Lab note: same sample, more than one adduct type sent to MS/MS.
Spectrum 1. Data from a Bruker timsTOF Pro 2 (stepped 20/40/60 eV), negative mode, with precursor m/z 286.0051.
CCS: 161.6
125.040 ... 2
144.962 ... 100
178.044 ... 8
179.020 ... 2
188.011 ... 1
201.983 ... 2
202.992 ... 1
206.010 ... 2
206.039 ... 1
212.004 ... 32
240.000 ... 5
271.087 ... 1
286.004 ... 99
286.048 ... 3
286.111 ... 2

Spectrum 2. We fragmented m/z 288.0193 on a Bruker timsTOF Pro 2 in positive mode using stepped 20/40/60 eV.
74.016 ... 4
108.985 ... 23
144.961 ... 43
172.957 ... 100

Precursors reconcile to 287.0124 from 286.0051 as [M-H]-, 287.0120 from 288.0193 as [M+H]+.
FORMULA: C12H11Cl2NO3
FRAGMENTS: from the [M+H]+ precursor, 172.957 C7H3Cl2O+, 144.961 C6H3Cl2+, 108.985 C6H2Cl+, 74.016 C6H2+
SMILES: C(C(=O)O)N(C(=O)c1cccc(Cl)c1Cl)C1CC1
